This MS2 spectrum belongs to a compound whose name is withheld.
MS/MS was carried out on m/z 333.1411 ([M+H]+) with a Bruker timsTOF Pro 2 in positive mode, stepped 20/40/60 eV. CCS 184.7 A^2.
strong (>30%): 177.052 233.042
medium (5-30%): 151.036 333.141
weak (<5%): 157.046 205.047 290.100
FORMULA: C18H18F2N2O2
SMILES: O=C(c1ccc(Oc2ccc(F)cc2F)cc1)N1CCCNCC1
